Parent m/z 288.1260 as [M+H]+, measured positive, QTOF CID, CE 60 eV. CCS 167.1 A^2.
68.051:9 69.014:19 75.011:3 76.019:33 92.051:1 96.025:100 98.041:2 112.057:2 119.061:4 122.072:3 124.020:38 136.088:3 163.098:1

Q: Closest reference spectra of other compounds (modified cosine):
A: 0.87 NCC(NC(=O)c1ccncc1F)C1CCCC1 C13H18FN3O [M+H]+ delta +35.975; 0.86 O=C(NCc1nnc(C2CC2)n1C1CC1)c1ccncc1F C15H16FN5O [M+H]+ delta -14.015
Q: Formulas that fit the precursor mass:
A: C14H14FN5O (+1.7 ppm), C17H13N5 (+5.7 ppm), C9H23ClN3O3P (+7.5 ppm); 27 CHNOPSFCl formulas within 10 ppm
Q: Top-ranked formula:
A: C14H14FN5O
Q: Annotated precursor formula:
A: C14H15FN5O+
Q: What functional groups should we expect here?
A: amide, pyridine, aryl fluoride
Q: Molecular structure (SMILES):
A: O=C(c1ccncc1F)N1CCn2c(nnc2C2CC2)C1
